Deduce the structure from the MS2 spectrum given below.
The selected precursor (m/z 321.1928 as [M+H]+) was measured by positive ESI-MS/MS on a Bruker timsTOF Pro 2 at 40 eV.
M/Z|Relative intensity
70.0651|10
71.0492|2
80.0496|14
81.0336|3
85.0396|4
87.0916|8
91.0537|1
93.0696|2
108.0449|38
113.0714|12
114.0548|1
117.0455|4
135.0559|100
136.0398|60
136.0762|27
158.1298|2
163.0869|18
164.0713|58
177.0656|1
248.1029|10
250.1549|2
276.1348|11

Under [M+H]+, neutral M equals 321.1928 - 1.0073 = 320.1855 Da.
Candidates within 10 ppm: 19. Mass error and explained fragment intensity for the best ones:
C9H24N10OS 0.0 ppm, 65%
C16H24N4O3 +2.1 ppm, 100%
C11H25ClN8O +4.8 ppm, 52%
C10H25N8O2P +5.4 ppm, 38%
C9H21FN10O2 +7.0 ppm, 38%
Fragment-based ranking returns C16H24N4O3; error = +2.1 ppm, RDBE = 7.
Breaking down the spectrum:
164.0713 C9H10NO2+, loss of C7H15N3O
136.0762 C8H10NO+, loss of C8H15N3O2
136.0398 C7H6NO2+, loss of C9H19N3O
135.0559 C7H7N2O+, loss of C9H18N2O2
108.0449 C6H6NO+, loss of C10H19N3O2
Explained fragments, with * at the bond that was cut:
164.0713 *C(=O)Cc1cccc(OCC)n1
136.0762 *Cc1cccc(OCC)n1
136.0398 *Oc1cccc(CC(*)=O)n1
135.0559 *NC(=O)Cc1cccc(*)n1
Note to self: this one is CCNC(=O)N1CCC(NC(=O)Cc2cccc(OCC)n2)C1, C16H24N4O3.
